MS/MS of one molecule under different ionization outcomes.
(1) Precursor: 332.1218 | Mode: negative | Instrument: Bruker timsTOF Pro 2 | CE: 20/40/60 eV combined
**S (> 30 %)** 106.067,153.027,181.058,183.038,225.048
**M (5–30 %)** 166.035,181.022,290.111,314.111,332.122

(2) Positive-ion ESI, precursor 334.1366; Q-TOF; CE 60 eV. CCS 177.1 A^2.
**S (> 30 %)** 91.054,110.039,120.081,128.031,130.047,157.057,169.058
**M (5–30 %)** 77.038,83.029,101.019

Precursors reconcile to 333.1291 from 332.1218 as [M-H]-, 333.1293 from 334.1366 as [M+H]+.
formula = C17H17F2N3O2
fragments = from the [M+H]+ precursor, 169.058 C8H7F2N2+; 157.057 C7H7F2N2+; 130.047 C6H6F2N+; 120.081 C8H10N+; 110.039 C6H5FN+
smiles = CC(=O)Nc1cc(F)c(F)cc1NCC(=O)Nc1ccc(C)cc1
